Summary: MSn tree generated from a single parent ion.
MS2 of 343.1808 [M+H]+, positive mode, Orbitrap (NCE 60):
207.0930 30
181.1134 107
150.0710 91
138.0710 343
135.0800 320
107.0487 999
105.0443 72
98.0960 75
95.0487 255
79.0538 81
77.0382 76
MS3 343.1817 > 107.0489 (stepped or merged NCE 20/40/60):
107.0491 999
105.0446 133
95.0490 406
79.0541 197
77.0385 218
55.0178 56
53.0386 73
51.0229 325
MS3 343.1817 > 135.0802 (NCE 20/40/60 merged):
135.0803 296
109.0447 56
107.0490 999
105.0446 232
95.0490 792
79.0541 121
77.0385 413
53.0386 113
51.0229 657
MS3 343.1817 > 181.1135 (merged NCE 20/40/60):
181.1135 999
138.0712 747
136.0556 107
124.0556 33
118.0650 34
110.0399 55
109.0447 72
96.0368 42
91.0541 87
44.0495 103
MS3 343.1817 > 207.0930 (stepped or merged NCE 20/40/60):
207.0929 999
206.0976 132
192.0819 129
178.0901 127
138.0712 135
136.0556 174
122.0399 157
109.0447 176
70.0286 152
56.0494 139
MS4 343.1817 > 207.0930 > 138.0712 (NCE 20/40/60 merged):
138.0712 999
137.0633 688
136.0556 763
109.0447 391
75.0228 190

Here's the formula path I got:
C20H24FN2O2+ -(C13H17FN2O)-> C7H7O+
C20H24FN2O2+ -(C11H13FN2O)-> C9H11O+
C20H24FN2O2+ -(C10H10O2)-> C10H14FN2+
C20H24FN2O2+ -(C9H12O)-> C11H12FN2O+ -(C3H3NO)-> C8H9FN+
- What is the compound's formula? C20H23FN2O2
- Can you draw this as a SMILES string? CCC(Oc1ccccc1)C(=O)N1CCN(c2ccc(F)cc2)CC1
